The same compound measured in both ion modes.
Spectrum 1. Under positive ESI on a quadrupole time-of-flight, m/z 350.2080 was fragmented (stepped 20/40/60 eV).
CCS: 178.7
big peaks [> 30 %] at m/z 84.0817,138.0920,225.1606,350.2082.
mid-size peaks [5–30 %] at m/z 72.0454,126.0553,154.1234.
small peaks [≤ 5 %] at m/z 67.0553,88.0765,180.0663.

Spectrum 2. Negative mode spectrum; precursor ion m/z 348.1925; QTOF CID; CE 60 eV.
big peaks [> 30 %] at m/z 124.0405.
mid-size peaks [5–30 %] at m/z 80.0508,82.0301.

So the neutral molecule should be 349.2007 from 350.2080 as [M+H]+; 349.1998 from 348.1925 as [M-H]-.
- What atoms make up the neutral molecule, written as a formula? C18H27N3O4
- Annotate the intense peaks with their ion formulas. from the [M+H]+ precursor, 225.1606 C12H21N2O2+, 138.0920 C8H12NO+, 126.0553 C6H8NO2+, 84.0817 C5H10N+, 72.0454 C3H6NO+
- SMILES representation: Cc1cc(O)cc(=O)n1CCC(=O)NC1CCCC1N1CCC(O)C1
